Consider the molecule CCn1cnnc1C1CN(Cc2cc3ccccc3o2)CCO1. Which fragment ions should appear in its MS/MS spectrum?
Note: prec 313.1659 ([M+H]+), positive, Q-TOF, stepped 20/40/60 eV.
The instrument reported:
77.039(7) C6H5+; 103.055(6) C8H7+; 131.050(100) C9H7O+; 313.167(18) C17H21N4O2+
